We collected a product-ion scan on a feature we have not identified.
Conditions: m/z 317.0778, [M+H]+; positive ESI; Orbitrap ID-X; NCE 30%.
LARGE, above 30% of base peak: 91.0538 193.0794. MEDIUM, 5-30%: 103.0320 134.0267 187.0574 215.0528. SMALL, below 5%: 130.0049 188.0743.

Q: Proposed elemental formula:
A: C16H16N2OS2
Q: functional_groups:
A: amide, thioether, benzene ring, thiophene
Q: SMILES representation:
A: O=C(Cc1cccs1)N1CCN=C1SCc1ccccc1
